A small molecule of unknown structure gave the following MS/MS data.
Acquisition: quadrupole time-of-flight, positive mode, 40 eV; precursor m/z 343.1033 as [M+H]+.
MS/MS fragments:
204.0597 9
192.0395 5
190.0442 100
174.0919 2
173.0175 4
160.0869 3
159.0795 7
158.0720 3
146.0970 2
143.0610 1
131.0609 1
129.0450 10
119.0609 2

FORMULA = C17H15FN4OS
GROUPS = amide, aniline nitrogen, thioether, benzene ring, pyrimidine, aryl fluoride
NAME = 2-{[(4-aminoquinazolin-2-yl)methyl]sulfanyl}-N-(3-fluorophenyl)acetamide
SMILES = Nc1nc(CSCC(=O)Nc2cccc(F)c2)nc2ccccc12
